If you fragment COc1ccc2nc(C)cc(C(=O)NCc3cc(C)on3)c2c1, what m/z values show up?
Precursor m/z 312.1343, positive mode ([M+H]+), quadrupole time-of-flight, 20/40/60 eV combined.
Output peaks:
{"mz_array": [312.135,256.109,229.098,201.081,200.072,199.087,173.084,172.076,158.060,131.073,130.066], "intensity_array": [999,37,135,33,78,22,708,69,306,32,60], "annotation": ["C17H18N3O3+","C14H14N3O2+","C13H13N2O2+","C12H11NO2+","C12H10NO2+","C12H11N2O+","C11H11NO+","C11H10NO+","C10H8NO+","C9H9N+","C9H8N+"]}
Collision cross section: 174.2
